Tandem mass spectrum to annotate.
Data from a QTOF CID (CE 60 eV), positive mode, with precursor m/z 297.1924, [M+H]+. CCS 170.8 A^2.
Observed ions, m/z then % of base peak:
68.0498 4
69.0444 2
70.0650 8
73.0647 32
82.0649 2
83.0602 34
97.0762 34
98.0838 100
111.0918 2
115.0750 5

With [M+H]+ as the ion type, we get M = 297.1924 - 1.0073 = 296.1851.
Considering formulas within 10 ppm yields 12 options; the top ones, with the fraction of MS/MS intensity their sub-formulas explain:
C14H24N4O3 +1.0 ppm, 100%
C12H26F2N4S +1.7 ppm, 98%
C8H25N8O2P +4.4 ppm, 100%
C12H21FN8 -7.4 ppm, 98%
C12H23F3N4O +9.2 ppm, 100%
Coverage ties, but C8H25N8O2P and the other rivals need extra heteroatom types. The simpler C14H24N4O3 is right (+1.0 ppm; RDBE 5).
Observed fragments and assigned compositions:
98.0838 C5H10N2+, loss of C9H15N2O3
97.0762 C5H9N2+, loss of C9H16N2O3
83.0602 C4H7N2+, loss of C10H18N2O3
73.0647 C4H9O+, loss of C10H16N4O2
70.0650 C4H8N+, loss of C10H17N3O3
Fragment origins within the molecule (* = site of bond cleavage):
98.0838 *C1CN(*)CCN1C
97.0762 *C1CN(*)CCN1C
73.0647 *C(=O)CC(*)C
With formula C14H24N4O3, the structure that explains the spectrum is C(C(=O)OC)C(C)CN1CCN(C)C(c2nc(C)no2)C1.
